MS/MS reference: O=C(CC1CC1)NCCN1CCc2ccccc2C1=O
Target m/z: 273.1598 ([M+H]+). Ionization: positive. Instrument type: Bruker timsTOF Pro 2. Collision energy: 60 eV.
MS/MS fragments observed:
Mz: [174.0918, 156.0813, 146.0603, 145.0528, 144.0814, 133.0648, 131.0497, 130.0656, 129.0696, 128.0624, 128.0502, 127.0543, 117.0576, 115.0549, 105.0699, 103.0543, 101.0384, 91.0541, 79.0541, 77.0387]
height: [0.40, 0.09, 0.26, 0.12, 0.07, 0.07, 0.67, 0.77, 0.23, 0.21, 0.78, 0.07, 0.08, 0.08, 0.27, 1.00, 0.07, 0.18, 0.12, 0.41]
ion: ["C11H12NO+", "C11H10N+", "C9H8NO+", "C9H7NO+", "C10H10N+", "C9H9O+", "C9H7O+", "C9H8N+", "C10H9+", "C10H8+", "C9H6N+", "C10H7+", "C8H7N+", "C9H7+", "C8H9+", "C8H7+", "C8H5+", "C7H7+", "C6H7+", "C6H5+"]
